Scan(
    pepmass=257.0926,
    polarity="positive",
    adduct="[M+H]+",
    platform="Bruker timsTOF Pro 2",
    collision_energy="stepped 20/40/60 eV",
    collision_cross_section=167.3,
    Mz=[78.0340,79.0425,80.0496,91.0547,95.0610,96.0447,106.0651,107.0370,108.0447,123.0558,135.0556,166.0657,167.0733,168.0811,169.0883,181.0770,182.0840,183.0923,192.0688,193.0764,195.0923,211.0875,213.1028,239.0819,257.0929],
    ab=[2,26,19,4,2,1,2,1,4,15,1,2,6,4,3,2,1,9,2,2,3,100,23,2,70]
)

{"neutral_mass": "256.0848", "candidate_formulas": "C7H18ClN4O2P (-1.0 ppm), C8H18Cl2N4O (-1.7 ppm), C14H12N2O3 (+2.1 ppm), C11H16ClF3O (+4.5 ppm), C9H12F4N2O2 (+7.2 ppm); 26 CHNOPSFCl formulas within 10 ppm", "formula": "C14H12N2O3", "smiles": "O=C(NC(C(=O)O)c1ccccc1)c1ccncc1"}
